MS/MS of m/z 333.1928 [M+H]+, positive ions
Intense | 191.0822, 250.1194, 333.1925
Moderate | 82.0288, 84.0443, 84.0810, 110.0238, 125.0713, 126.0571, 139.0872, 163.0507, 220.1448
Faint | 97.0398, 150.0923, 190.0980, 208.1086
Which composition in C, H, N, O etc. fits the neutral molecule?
C17H24N4O3
In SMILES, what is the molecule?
CC(=O)N1CC(C(=O)N2CCCCC2c2nnc(C3CCC3)o2)C1
Instrument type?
Bruker timsTOF Pro 2
CE:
20/40/60 eV combined
Collision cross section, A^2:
176.1
